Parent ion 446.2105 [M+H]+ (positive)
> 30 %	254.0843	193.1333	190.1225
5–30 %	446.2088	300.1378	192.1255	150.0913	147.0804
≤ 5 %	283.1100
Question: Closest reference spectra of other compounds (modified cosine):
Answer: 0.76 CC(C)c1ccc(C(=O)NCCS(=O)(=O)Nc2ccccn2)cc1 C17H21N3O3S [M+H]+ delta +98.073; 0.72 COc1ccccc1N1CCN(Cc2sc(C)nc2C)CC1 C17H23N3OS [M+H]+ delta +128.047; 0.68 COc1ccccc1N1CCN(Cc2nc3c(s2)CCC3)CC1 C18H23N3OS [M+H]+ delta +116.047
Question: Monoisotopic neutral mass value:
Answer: 445.2035
Question: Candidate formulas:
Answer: C18H29ClF5N5 (+0.1 ppm), C23H31N3O4S (-0.7 ppm), C18H38Cl2N3O3P (+1.0 ppm), C23H34ClF2NOS (+3.3 ppm), C16H36N3O7PS (+4.6 ppm); 74 CHNOPSFCl formulas within 5 ppm
Question: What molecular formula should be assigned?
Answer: C23H31N3O4S
Question: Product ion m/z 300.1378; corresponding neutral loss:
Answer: C10H10O
Question: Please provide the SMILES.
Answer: COc1ccccc1N1CCN(S(=O)(=O)CCNC(=O)CCCc2ccccc2)CC1
Question: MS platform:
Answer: Orbitrap ID-X
Question: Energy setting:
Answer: 30% (normalized)
